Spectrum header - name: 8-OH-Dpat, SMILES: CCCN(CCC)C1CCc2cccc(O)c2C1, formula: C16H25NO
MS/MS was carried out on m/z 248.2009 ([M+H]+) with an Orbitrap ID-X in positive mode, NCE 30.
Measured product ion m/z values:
strong (>30%): 102.1274 147.0802
medium (5-30%): 248.2011
